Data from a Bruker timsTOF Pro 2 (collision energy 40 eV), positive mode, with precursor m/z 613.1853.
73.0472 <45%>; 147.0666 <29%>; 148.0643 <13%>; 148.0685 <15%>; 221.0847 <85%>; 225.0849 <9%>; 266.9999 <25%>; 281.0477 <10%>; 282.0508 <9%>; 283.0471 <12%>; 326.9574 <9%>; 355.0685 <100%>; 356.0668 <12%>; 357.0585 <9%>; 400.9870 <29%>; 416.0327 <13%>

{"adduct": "[2M+Na]+", "formula": "C15H18ClNO3", "rdbe": "7", "groups": "ester; lactam; benzene ring; aryl chloride", "name": "[2-(3-chlorophenyl)-1-methyl-6-oxopiperidin-3-yl]methyl acetate", "smiles": "CC(=O)OCC1CCC(=O)N(C)C1c1cccc(Cl)c1"}
